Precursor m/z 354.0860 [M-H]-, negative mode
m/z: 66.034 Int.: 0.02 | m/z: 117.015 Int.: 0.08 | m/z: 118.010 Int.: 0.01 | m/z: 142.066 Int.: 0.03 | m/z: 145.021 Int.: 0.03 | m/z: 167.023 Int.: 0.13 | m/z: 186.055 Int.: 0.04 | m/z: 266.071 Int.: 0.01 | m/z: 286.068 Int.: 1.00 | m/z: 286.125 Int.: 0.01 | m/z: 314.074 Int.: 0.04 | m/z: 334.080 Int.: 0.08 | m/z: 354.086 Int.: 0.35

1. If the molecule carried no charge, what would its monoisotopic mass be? 355.0944
2. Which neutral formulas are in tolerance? C9H18F5N5S2 (+2.5 ppm), C16H13F4N3O2 (-3.1 ppm), C10H21ClF3N3O3S (-3.2 ppm), C16H13N5O5 (+4.5 ppm); 50 CHNOPSFCl formulas within 5 ppm
3. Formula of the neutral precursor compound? C16H13F4N3O2
4. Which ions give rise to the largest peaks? 334.080 C16H11F3N3O2-, 314.074 C16H10F2N3O2-, 167.023 C5H3F4N2-
5. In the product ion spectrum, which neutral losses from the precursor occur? FH (hydrogen fluoride) to 334.080
6. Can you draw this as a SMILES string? O=C(c1ccccc1-n1cccc1)N1N=C(C(F)F)CC1(O)C(F)F
7. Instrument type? Orbitrap ID-X
8. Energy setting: 20% (normalized)
